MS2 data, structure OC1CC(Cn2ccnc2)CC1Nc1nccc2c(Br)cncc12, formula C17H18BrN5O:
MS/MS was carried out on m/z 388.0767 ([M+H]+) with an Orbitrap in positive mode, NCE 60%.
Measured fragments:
{Mz 223.9821 Int 100 "C8H7BrN3+"; Mz 79.0542 Int 63 "C6H7+"; Mz 69.0447 Int 41 "C3H5N2+"; Mz 235.9821 Int 28 "C9H7BrN3+"; Mz 95.0492 Int 24 "C6H7O+"; Mz 97.0648 Int 18 "C6H9O+"; Mz 67.0542 Int 13 "C5H7+"; Mz 224.9661 Int 9; Mz 206.9556 Int 9 "C8H4BrN2+"; Mz 259.9822 Int 8 "C11H7BrN3+"; Mz 302.0291 Int 8 "C14H13BrN3+"; Mz 69.0698 Int 7 "C5H9+"; Mz 273.9978 Int 6 "C12H9BrN3+"; Mz 145.0636 Int 6 "C8H7N3+"; Mz 77.0386 Int 6 "C6H5+"; Mz 144.0558 Int 5 "C8H6N3+"; Mz 43.0179 Int 5 "C2H3O+"; Mz 55.0179 Int 5 "C3H3O+"; Mz 320.0397 Int 4 "C14H15BrN3O+"; Mz 105.0448 Int 4 "C6H5N2+"}
